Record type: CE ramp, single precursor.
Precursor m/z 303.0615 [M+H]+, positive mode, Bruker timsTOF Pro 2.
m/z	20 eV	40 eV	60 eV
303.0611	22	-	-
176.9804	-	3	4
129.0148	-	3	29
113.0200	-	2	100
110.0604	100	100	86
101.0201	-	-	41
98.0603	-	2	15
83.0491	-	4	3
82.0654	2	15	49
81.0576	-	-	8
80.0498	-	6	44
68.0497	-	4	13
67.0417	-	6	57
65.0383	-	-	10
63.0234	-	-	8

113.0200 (C6H3F2+) becomes the base peak at high energy, while 110.0604 (C6H8NO+) holds that role at low energy.
FRAGMENTS: 113.0200 C6H3F2+; 110.0604 C6H8NO+; 98.0603 C5H8NO+; 82.0654 C5H8N+; 80.0498 C5H6N+; 68.0497 C4H6N+; 67.0417 C4H5N+
FORMULA: C12H12F2N2O3S
SMILES: CCc1cnc(CNS(=O)(=O)c2ccc(F)cc2F)o1
